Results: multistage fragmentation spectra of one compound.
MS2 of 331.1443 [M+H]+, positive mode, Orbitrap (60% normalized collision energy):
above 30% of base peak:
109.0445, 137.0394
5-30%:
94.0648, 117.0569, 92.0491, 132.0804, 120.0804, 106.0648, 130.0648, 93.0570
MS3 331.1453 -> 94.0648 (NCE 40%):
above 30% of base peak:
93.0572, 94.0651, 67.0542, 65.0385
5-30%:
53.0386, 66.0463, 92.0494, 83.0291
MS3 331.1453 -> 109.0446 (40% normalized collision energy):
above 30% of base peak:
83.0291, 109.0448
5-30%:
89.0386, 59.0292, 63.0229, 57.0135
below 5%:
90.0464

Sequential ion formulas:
C18H20FN2O3+ -(C12H12FNO3)-> C6H8N+
C18H20FN2O3+ -(C11H14N2O3)-> C7H6F+
Formula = C18H19FN2O3
Smiles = c1cncc(CC(CO)CNC(=O)C2Cc3cc(F)ccc3O2)c1
